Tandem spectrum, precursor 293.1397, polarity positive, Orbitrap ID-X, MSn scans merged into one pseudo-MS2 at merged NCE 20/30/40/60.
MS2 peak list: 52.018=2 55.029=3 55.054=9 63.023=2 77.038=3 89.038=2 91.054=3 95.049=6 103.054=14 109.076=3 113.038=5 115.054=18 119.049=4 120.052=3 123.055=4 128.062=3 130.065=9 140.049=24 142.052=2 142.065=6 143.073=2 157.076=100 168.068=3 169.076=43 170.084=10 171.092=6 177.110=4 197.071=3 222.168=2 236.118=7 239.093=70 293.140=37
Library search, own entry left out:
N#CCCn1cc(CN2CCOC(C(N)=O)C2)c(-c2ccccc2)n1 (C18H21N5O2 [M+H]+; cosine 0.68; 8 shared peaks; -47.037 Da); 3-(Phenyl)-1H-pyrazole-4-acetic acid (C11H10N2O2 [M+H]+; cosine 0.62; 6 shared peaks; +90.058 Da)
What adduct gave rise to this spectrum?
[M+H-H2O]+
What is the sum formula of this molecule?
C17H18N4O2
Ion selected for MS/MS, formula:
C17H17N4O+
Which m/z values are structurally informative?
77.038 = phenyl
How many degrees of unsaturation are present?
11
Elucidated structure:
OC(c1ccccc1)c1cnn(Cc2nc(CC3CC3)no2)c1
